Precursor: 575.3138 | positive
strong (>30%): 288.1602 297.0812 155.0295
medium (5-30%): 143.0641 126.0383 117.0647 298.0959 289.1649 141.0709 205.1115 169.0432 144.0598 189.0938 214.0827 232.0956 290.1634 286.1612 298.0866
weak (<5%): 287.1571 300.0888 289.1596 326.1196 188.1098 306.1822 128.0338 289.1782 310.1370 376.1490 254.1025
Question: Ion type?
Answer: [2M+H]+
Question: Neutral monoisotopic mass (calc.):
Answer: 287.1521
Question: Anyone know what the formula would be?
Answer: C17H21NO3
Question: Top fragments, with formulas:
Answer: 205.1115 C12H15NO2+; 189.0938 C12H13O2+; 188.1098 C12H14NO+; 144.0598 C10H8O+; 141.0709 C11H9+
Question: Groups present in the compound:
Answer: carboxylic acid, amide, benzene ring, piperidine
Question: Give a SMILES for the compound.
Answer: O=C(O)c1ccccc1C1CCN(C(=O)CC2CC2)CC1
Question: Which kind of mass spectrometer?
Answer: Bruker timsTOF Pro 2
Question: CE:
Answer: stepped 20/40/60 eV
Question: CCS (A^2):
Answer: 237.6
